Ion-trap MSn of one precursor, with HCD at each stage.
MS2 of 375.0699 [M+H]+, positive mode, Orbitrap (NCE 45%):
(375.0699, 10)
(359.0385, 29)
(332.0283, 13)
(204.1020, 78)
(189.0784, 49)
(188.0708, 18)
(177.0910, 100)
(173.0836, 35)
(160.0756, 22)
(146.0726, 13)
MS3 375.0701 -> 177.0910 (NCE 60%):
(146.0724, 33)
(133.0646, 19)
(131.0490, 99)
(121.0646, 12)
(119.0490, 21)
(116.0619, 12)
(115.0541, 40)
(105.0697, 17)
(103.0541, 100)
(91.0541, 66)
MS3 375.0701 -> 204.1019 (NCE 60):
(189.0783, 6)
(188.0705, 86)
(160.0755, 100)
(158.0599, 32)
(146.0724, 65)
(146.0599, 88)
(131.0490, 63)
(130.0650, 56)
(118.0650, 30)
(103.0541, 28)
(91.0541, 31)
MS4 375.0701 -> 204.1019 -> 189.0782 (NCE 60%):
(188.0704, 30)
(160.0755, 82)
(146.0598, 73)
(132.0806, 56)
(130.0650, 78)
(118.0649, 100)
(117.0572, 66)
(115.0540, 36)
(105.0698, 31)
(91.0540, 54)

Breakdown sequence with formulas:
C18H20BrN2O2+ -(C7H7BrN2)-> C11H13O2+
C18H20BrN2O2+ -(C6H6BrN)-> C12H14NO2+ -(CH3)-> C11H11NO2+
Question: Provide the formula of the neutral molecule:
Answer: C18H19BrN2O2
Question: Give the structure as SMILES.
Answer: COc1cc2c(cc1OC)C(c1ccc(Br)cc1)=NNC(C)C2
